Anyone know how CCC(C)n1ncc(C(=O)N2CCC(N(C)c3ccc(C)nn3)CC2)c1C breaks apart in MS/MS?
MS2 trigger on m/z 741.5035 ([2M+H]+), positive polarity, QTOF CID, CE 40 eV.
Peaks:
MAJOR [over 30%]: 371.256
MODERATE [5 to 30%]: 165.104
CCS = 268.5
